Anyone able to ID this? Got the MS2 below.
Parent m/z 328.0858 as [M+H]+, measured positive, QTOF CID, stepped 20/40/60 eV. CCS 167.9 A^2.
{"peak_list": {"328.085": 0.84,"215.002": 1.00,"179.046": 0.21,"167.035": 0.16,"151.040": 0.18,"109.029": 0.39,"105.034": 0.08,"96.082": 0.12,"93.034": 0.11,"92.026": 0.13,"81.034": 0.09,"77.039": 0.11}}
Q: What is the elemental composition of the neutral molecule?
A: C14H17NO6S
Q: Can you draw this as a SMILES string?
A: O=C(O)COc1ccc(S(=O)(=O)N2CCC23CCOC3)cc1
